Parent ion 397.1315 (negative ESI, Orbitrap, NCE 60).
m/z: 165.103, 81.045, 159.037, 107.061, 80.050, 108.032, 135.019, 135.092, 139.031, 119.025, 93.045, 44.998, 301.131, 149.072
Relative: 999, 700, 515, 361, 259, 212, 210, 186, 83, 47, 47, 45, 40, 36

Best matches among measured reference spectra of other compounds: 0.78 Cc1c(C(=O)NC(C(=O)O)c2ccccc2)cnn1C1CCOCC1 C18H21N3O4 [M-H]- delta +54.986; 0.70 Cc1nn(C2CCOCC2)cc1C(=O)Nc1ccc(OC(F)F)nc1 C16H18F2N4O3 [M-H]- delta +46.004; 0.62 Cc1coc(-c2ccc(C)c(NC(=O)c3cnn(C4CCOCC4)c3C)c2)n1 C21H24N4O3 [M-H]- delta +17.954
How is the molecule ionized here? [M+HCOO]-
Formula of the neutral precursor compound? C16H18F2N4O3
State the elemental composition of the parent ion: C17H19F2N4O5-
What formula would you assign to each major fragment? 165.103 C9H13N2O-; 108.032 C5H4N2O-; 107.061 C6H7N2-; 81.045 C4H5N2-; 80.050 C5H6N-
Hydrogen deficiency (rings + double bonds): 9
Name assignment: N-[6-(difluoromethoxy)pyridin-3-yl]-5-methyl-1-(oxan-4-yl)-1H-pyrazole-4-carboxamide
Compound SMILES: Cc1c(C(=O)Nc2ccc(OC(F)F)nc2)cnn1C1CCOCC1
